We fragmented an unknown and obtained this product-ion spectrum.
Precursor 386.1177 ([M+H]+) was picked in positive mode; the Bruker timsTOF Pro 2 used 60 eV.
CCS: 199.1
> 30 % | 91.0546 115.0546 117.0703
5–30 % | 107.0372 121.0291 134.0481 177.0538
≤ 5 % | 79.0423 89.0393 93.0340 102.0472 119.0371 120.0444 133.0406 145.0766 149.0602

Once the [M+H]+ adduct is accounted for, M = 386.1177 - 1.0073 = 385.1104 Da.
Mass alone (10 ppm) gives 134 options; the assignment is C19H19N3O4S, error +2.1 ppm, RDBE 12.
Annotated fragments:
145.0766 C9H9N2+, loss of C10H11NO4S
134.0481 C7H6N2O+, loss of C12H14NO3S
117.0703 C9H9+, loss of C10H11N3O4S
115.0546 C9H7+, loss of C10H13N3O4S
91.0546 C7H7+, loss of C12H13N3O4S; benzyl/tropylium
Each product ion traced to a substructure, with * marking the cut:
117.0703 *c1ccc2c(c1)CCC2
115.0546 *c1ccc2c(c1)CCC2
Confirmed: CCOc1ccc(-c2nnc(NS(=O)(=O)c3ccc4c(c3)CCC4)o2)cc1 (C19H19N3O4S).
